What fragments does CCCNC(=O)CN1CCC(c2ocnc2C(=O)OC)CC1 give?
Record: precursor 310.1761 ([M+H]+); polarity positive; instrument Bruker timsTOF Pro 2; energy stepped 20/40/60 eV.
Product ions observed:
mz,intensity,formula
310.1767,655,C15H24N3O4+
278.1507,33,C14H20N3O3+
223.1084,999,C11H15N2O3+
191.0824,79,C10H11N2O2+
180.0664,141,C9H10NO3+
162.0565,41,C9H8NO2+
148.0403,261,C8H6NO2+
146.0609,36,C9H8NO+
120.0453,145,C7H6NO+
106.0660,21,C7H8N+
92.0504,45,C6H6N+
